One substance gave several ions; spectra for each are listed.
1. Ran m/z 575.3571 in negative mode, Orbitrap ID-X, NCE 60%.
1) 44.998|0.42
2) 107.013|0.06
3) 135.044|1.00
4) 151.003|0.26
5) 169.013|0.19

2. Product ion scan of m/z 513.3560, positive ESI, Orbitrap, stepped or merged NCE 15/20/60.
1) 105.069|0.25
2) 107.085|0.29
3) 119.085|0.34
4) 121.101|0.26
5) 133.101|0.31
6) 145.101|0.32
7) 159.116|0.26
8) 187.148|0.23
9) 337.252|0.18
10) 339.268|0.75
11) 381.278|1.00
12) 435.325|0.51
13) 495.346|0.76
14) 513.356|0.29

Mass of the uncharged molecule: 530.3589 from 575.3571 as [M+HCOO]-; 530.3593 from 513.3560 as [M+H-H2O]+.
Chemical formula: C32H50O6. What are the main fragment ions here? from the [M+HCOO]- precursor, 135.044 C8H7O2-; 107.013 C6H3O2-; 44.998 CHO2-. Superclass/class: Lipids and lipid-like molecules / Prenol lipids. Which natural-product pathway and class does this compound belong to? Terpenoids / Triterpenoids. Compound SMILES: CC(=O)OC(C1CC(C)C2=C3CC(O)C4C5(C)CCC(=O)C(C)(C)C5CCC4(C)C3(C)CC2O1)C(C)(C)O. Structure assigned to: Alisol F 24-acetate. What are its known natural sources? Phellodendron amurense.
